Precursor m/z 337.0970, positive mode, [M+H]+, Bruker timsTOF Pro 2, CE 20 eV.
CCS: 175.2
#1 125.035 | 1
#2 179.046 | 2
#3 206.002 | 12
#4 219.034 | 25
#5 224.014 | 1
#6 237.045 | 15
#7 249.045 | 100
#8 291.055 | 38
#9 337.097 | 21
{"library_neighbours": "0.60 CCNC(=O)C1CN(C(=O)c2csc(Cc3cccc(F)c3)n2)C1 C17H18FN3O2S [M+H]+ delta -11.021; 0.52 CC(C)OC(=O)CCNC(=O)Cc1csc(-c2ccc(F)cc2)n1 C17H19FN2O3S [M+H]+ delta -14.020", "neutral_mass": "336.0892", "candidate_formulas": "C9H19F2N2O7P (-0.2 ppm), C14H16N4O4S (+1.5 ppm), C14H19ClF2N2OS (+6.7 ppm); 94 CHNOPSFCl formulas within 10 ppm", "formula": "C14H16N4O4S", "smiles": "CCOC(=O)CCN(C)C(=O)c1coc(Sc2ncccn2)n1"}
